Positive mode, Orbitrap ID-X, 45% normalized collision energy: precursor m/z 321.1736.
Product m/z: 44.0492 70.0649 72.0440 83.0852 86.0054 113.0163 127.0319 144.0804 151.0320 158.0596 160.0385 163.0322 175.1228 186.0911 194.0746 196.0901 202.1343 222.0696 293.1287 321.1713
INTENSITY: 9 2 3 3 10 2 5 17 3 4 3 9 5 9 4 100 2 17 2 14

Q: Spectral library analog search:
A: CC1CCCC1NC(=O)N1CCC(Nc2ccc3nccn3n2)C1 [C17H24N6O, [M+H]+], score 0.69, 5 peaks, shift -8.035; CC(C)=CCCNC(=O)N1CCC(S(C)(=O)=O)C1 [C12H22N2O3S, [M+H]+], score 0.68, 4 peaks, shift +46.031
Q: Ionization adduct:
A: [M+H]+
Q: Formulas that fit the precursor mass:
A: C14H26FN2O3P (-0.6 ppm), C15H26ClFN2O2 (-1.1 ppm), C16H24N4OS (-2.4 ppm); 14 CHNOPSFCl formulas within 5 ppm
Q: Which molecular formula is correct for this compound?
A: C16H24N4OS
Q: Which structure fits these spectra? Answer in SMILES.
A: O=C(NC1CCCCC1)N1CC2CN(c3nccs3)CC2C1
